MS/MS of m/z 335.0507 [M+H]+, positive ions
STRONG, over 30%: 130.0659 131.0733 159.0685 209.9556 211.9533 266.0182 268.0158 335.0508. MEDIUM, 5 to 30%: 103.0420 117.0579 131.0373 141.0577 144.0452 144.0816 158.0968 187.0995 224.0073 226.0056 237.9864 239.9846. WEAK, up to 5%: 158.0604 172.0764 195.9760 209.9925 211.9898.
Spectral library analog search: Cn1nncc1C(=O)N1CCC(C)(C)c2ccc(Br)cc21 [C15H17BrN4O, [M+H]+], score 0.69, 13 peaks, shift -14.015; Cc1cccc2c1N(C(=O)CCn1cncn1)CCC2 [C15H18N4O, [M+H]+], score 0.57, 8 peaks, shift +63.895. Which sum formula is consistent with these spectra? C14H15BrN4O. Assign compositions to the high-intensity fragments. 266.0182 C12H13BrNO+; 209.9556 C8H5BrNO+; 159.0685 C8H7N4+; 131.0733 C9H9N+; 130.0659 C9H8N+. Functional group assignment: amide, benzene ring, aryl bromide. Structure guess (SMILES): O=C(CCn1cncn1)N1CCCc2cc(Br)ccc21. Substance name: 1-(6-bromo-1,2,3,4-tetrahydroquinolin-1-yl)-3-(1H-1,2,4-triazol-1-yl)propan-1-one. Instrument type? Bruker timsTOF Pro 2. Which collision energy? 20/40/60 eV combined. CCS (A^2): 175.5.
